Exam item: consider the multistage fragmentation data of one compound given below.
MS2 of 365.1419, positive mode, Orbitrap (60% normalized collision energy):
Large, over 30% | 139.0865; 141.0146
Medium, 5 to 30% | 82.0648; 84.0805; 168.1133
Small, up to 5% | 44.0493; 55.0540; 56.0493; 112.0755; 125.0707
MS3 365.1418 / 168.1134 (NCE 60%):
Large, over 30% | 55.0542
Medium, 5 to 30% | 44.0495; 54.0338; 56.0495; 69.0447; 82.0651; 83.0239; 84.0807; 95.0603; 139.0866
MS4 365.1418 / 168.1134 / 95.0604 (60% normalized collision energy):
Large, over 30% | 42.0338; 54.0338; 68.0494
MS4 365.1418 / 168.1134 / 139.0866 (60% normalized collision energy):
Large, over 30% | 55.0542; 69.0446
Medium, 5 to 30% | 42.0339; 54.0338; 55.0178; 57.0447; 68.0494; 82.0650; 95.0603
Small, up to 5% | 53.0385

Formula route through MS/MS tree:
C17H19F2N4O3+, minus C9H5F2NO2 gives C8H14N3O+, minus C3H7NO gives C5H7N2+
C17H19F2N4O3+, minus C9H5F2NO2 gives C8H14N3O+, minus CH3N gives C7H11N2O+
1. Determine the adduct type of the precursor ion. [M+H]+
2. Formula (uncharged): C17H18F2N4O3
3. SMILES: Cc1noc(C2CCCN(C(=O)CNC(=O)c3ccc(F)c(F)c3)C2)n1
